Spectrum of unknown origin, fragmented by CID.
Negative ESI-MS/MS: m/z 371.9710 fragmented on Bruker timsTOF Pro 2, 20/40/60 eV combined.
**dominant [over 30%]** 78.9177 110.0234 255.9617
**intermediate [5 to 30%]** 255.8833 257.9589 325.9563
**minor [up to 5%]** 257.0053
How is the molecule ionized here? [M+HCOO]-. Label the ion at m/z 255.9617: C9H7BrNO3-. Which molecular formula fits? C10H9BrF3NO3. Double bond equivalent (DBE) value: 5. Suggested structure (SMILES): O=C(c1ccc(Br)o1)N1CCC(O)(C(F)(F)F)C1.
